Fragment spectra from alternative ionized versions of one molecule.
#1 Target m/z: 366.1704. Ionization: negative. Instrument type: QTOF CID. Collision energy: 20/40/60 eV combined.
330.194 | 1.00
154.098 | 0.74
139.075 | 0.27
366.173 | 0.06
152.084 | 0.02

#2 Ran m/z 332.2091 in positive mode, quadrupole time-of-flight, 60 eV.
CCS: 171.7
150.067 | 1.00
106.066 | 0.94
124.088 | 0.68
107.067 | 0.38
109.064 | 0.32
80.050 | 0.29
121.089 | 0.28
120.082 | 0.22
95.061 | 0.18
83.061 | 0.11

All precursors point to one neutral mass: 331.2010 from 366.1704 as [M+Cl]-, 331.2018 from 332.2091 as [M+H]+.
- Identify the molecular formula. C17H25N5O2
- Main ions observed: from the [M+H]+ precursor, 150.067 C7H8N3O+, 124.088 C6H10N3+, 121.089 C8H11N+, 106.066 C7H8N+, 80.050 C5H6N+
- What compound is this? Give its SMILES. COCCc1cc(NC(=O)NCC(C)(C)c2ccncc2)n(C)n1
